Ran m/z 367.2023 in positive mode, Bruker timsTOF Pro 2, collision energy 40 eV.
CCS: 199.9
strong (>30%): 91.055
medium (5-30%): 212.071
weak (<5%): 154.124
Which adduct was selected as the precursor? [M+H]+
Molecular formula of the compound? C22H26N2O3
Signature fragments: 91.055 = benzyl/tropylium
SMILES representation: C1CC(C2CCCO2)CCN1C(=O)c1ccc(OCc2ccccc2)nc1
